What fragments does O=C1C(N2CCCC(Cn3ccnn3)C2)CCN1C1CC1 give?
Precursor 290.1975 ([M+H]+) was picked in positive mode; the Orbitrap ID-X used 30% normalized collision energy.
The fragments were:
# mass rel_int annotation
56.0496 131 C3H6N+
70.0652 296 C4H8N+
72.0809 93 C4H10N+
82.0653 67 C5H8N+
96.0809 145 C6H10N+
97.0887 85 C6H11N+
124.1123 317 C8H14N+
125.1075 147 C7H13N2+
126.1280 97 C8H16N+
139.1233 291 C8H15N2+
167.1183 1000 C9H15N2O+
193.1452 775 C10H17N4+
207.1497 98 C12H19N2O+
219.1498 264 C13H19N2O+
221.1654 909 C13H21N2O+
290.1983 359 C15H24N5O+
